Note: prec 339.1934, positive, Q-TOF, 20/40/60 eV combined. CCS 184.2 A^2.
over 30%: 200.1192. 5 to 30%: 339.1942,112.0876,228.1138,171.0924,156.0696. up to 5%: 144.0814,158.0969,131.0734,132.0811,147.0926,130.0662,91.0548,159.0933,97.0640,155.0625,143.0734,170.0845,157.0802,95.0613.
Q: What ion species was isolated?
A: [M+H]+
Q: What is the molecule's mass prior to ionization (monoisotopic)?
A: 338.1855
Q: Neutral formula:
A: C18H22N6O
Q: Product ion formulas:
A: 228.1138 C13H14N3O+, 200.1192 C12H14N3+, 171.0924 C11H11N2+, 156.0696 C10H8N2+, 112.0876 C5H10N3+
Q: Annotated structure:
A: Cc1ccc(-n2nc(NCC(=O)Nc3cc(C)nn3C)cc2C)cc1
